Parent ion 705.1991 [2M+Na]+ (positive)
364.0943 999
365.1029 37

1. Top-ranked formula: C14H19N3O5S
2. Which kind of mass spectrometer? Bruker timsTOF Pro 2
3. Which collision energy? 60 eV
4. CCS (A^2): 253.6
